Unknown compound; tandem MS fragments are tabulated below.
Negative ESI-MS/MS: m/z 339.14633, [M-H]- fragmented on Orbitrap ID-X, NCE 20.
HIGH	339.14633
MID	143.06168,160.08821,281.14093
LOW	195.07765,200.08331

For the [M-H]- case the neutral comes to 339.14633 + 1.0073 = 340.1536 Da.
Got 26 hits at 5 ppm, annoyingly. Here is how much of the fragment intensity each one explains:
C18H20N4O3 +0.2 ppm, 100%
C13H21ClN8O +2.7 ppm, 100%
C15H21FN4O4 -3.2 ppm, 100%
Fragment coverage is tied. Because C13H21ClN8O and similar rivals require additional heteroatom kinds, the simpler C18H20N4O3 is chosen (+0.2 ppm; RDBE 11).
The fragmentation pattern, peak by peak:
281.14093 C16H17N4O-, loss of C2H2O2
195.07765 C9H11N2O3-, loss of C9H8N2
160.08821 C9H10N3-, loss of C9H9NO3
143.06168 C9H7N2-, loss of C9H12N2O3
Substructure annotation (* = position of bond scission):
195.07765 *NC(=O)Cn1cc(OC)c(=O)cc1C
160.08821 *NCCc1nc2ccccc2[nH]1
143.06168 *CCc1nc2ccccc2[nH]1
On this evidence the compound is EiM08-43218 (C18H20N4O3), SMILES COc1cn(CC(=O)NCCc2nc3ccccc3[nH]2)c(C)cc1=O.
